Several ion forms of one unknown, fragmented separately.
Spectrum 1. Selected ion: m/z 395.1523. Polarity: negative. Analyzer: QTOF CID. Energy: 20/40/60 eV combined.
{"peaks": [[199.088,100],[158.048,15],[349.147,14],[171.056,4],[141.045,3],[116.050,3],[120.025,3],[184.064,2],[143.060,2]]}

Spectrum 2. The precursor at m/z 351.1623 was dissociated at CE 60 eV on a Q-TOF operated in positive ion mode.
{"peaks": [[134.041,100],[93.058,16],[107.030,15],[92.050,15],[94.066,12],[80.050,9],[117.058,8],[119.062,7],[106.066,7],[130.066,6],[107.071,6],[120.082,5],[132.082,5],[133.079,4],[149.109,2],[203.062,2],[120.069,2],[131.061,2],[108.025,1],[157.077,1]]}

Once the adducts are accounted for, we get 350.1541 from 395.1523 as [M+HCOO]-; 350.1550 from 351.1623 as [M+H]+.
{"formula": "C20H19FN4O", "fragments": "from the [M+H]+ precursor, 134.041 C8H5FN+, 107.030 C7H4F+, 94.066 C6H8N+", "smiles": "N#Cc1ccc(CNC2CC(=O)N(C3CC3)C2c2cccnc2)cc1F"}
